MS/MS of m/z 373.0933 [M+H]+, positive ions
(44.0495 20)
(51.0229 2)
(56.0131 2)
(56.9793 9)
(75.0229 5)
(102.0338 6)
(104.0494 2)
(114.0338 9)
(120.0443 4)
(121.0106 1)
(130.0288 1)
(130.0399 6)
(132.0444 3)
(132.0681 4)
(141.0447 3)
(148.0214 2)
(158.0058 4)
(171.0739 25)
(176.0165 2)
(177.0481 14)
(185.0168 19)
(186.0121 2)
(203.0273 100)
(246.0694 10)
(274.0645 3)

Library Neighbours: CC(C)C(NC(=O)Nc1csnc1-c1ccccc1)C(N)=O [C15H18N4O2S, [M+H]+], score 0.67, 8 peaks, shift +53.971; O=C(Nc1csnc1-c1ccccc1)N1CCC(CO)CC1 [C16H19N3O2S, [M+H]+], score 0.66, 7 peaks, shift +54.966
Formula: C15H15F3N4O2S
Smiles: CC(NC(=O)Nc1csnc1-c1ccccc1)C(=O)NCC(F)(F)F
Instrument: Orbitrap ID-X, MSn scans merged into one pseudo-MS2
Collision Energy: merged NCE 20/30/40/60
